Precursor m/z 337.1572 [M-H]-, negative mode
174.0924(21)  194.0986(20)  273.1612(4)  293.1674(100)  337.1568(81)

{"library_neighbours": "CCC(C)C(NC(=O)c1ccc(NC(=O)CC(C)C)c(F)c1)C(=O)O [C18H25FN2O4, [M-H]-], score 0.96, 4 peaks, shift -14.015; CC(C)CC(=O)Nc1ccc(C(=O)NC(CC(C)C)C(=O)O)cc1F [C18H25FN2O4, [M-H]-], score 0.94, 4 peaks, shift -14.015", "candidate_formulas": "C17H23FN2O4 (+0.9 ppm), C15H25F3N2OS (+1.5 ppm), C14H24F2N2O5 (-2.5 ppm), C15H23ClN6O (+6.8 ppm), C7H22ClF3N10 (-7.3 ppm); 43 CHNOPSFCl formulas within 10 ppm", "formula": "C17H23FN2O4", "fragments": "293.1674 C16H22FN2O2-, 273.1612 C16H21N2O2-, 194.0986 C11H13FNO-, 174.0924 C11H12NO-", "groups": "carboxylic acid, amide, benzene ring, aryl fluoride", "smiles": "CC(C)CC(=O)Nc1ccc(C(=O)NC(C(=O)O)C(C)C)cc1F", "name": "(2S)-2-{[3-fluoro-4-(3-methylbutanamido)phenyl]formamido}-3-methylbutanoic acid", "instrument": "Bruker timsTOF Pro 2", "collision_energy": "20 eV", "ccs": "194.3"}
